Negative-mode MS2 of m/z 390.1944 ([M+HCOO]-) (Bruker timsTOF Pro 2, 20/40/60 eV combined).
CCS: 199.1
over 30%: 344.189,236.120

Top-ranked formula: C18H24FN5O. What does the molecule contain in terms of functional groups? aniline nitrogen, urea, benzene ring, piperidine, pyrazole, aryl fluoride. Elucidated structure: Cc1n[nH]c(C)c1CNC(=O)NC1CCCN(c2ccccc2F)C1.
